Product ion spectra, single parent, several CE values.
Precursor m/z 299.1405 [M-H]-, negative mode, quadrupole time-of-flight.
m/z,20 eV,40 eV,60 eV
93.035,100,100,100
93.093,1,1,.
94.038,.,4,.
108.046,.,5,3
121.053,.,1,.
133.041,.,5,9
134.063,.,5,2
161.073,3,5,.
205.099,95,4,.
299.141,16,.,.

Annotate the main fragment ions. 205.099 C11H13N2O2-, 93.035 C6H5O-
Give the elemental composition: C17H20N2O3
Molecular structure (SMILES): c1ccccc1OC(C)C(C)NC(=O)c1c[nH]c(C)cc1=O
